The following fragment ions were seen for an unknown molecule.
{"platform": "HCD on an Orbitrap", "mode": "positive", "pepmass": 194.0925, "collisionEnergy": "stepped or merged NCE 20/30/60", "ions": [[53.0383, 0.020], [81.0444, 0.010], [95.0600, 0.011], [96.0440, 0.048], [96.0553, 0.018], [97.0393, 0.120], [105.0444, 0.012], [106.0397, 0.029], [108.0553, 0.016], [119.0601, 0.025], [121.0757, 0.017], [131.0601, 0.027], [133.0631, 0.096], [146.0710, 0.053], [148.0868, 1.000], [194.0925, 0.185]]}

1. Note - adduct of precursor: [M+H]+
2. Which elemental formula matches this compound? C9H11N3O2
3. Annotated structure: O=C(O)C1CCCN1c1ncccn1
